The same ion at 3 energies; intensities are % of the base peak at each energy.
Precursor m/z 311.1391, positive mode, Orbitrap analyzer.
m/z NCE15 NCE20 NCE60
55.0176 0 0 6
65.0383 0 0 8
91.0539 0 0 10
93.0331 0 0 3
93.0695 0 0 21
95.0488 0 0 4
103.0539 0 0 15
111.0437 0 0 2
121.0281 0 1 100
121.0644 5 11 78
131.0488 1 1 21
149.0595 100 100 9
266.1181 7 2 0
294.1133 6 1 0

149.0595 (C9H9O2+) dominates at low energy and 121.0281 (C7H5O2+) at high energy.
Q: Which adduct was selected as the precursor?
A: [M+H]+
Q: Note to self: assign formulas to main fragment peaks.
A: 149.0595 C9H9O2+; 131.0488 C9H7O+; 121.0644 C8H9O+; 121.0281 C7H5O2+; 103.0539 C8H7+; 93.0695 C7H9+
Q: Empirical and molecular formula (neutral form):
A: C18H18N2O3
Q: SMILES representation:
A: CCOc1ccccc1C(=O)N1c2ccccc2CC1C(N)=O
Q: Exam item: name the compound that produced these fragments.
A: 1-(2-ethoxybenzoyl)indoline-2-carboxamide
